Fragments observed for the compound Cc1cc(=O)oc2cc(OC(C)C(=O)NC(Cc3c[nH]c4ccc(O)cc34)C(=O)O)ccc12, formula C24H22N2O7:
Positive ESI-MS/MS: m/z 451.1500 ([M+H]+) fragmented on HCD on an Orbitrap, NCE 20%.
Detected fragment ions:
#m/z  norm. int. (%)  Ion
146.0599  100  C9H8NO+
158.0600  3  C10H8NO+
166.0862  8
175.0866  5  C10H11N2O+
177.0548  2  C10H9O3+
186.0549  7  C11H8NO2+
203.0705  4  C12H11O3+
204.0655  49  C11H10NO3+
221.0920  4  C11H13N2O3+
226.1074  9
229.0972  4  C13H13N2O2+
230.1048  2  C13H14N2O2+
247.1075  7  C13H15N2O3+
248.0916  10  C13H14NO4+
258.0678  13
286.0628  4
318.0970  4  C16H16NO6+
405.1448  49  C23H21N2O5+
433.1395  3  C24H21N2O6+
451.1497  16  C24H23N2O7+
